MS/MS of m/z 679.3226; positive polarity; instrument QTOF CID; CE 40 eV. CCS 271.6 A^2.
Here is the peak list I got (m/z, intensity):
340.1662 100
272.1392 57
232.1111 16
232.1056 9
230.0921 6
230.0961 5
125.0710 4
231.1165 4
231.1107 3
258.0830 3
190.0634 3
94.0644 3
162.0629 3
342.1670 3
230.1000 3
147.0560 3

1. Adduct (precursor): [2M+H]+
2. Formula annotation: C19H21N3O3
3. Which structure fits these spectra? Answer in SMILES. O=C(Nc1ccc(OCc2noc(C3CC3)n2)cc1)C1CC=CCC1
